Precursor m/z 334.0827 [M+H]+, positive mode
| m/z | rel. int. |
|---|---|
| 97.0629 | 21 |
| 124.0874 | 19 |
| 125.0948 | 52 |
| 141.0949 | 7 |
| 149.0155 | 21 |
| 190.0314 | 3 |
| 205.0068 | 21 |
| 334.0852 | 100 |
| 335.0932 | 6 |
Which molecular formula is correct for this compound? C13H14F3N3O2S. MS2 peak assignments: 124.0874 C6H10N3+. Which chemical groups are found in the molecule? sulfone, benzene ring, trifluoromethyl. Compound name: 4-ethyl-3-methyl-5-{[3-(trifluoromethyl)benzenesulfonyl]methyl}-4H-1,2,4-triazole. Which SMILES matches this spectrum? CCn1c(C)nnc1CS(=O)(=O)c1cccc(C(F)(F)F)c1. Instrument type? Bruker timsTOF Pro 2. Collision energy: stepped 20/40/60 eV. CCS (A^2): 170.6.
